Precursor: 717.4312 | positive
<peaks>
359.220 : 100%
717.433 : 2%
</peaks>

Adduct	[2M+H]+
Formula	C18H26N6O2
Instrument	Bruker timsTOF Pro 2
Collision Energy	20 eV
Ccs	262.9
